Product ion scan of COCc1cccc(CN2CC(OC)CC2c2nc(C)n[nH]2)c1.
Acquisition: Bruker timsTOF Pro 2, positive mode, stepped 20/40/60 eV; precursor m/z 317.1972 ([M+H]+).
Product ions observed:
High (> 30 %): 105.071 [C8H9+]	234.150 [C14H20NO2+]	317.198 [C17H25N4O2+]
Mid (5–30 %): 77.039 [C6H5+]	79.055 [C6H7+]	103.055 [C8H7+]	135.081 [C9H11O+]	149.083 [C7H9N4+]
Low (≤ 5 %): 170.097 [C12H12N+]	181.109 [C8H13N4O+]	285.172 [C16H21N4O+]
Collision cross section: 176.2
